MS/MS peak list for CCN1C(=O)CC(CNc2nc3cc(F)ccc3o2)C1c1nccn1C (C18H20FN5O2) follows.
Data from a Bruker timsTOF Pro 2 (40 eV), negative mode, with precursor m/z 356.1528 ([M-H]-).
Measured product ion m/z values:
150.023(1.00)
151.031(0.68)
356.154(0.15)
136.020(0.05)
126.036(0.03)
197.036(0.02)
217.042(0.02)
Ion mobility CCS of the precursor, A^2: 184.1
